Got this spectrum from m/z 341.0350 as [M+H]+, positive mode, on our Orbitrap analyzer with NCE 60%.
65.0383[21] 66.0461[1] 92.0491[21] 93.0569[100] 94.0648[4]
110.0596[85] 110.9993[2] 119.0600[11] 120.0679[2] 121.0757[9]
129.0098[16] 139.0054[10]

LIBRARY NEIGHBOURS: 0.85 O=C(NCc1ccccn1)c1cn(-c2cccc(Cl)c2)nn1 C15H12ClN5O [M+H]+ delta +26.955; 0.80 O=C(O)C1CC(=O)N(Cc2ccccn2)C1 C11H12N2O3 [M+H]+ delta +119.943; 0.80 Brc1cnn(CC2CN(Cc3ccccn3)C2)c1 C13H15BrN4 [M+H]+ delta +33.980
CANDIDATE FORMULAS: C9H13ClF4N2O3S (+1.7 ppm), C14H13ClN2O4S (-2.2 ppm), C11H7F2N6O3P (-2.4 ppm), C14H11Cl2FN4O (-4.9 ppm); 71 CHNOPSFCl formulas within 5 ppm
FORMULA: C14H13ClN2O4S
SMILES: O=C(O)CN(Cc1ccccn1)S(=O)(=O)c1cccc(Cl)c1
